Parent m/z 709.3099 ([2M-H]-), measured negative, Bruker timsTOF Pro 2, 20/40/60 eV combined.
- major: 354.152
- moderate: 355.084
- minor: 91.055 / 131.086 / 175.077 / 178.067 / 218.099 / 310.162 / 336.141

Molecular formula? C21H22FNO3. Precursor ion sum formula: C42H43F2N2O6-. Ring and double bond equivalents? 11. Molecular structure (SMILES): O=C(O)CCC(Cc1ccccc1)NC(=O)C1CC1c1cccc(F)c1.
